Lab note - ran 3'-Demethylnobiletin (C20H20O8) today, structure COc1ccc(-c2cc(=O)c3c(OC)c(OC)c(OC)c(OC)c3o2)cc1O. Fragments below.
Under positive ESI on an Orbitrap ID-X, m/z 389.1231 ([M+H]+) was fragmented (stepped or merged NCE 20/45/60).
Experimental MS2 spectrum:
183.0288	10
211.0238	10
287.0553	8
313.0709	8
316.0578	10
344.0525	12
359.0758	86
389.1226	100
